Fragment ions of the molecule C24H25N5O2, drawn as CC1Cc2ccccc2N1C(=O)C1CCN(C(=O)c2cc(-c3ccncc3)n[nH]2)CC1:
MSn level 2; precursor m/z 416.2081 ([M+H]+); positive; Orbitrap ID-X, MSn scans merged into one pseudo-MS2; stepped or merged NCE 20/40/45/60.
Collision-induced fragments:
42.034(3%)
55.054(15%)
56.049(11%)
62.015(2%)
63.023(29%)
67.054(2%)
84.081(28%)
89.038(77%)
90.034(3%)
94.065(4%)
112.075(45%)
116.049(85%)
134.096(5%)
144.044(28%)
172.050(66%)
190.061(94%)
245.165(12%)
416.208(100%)
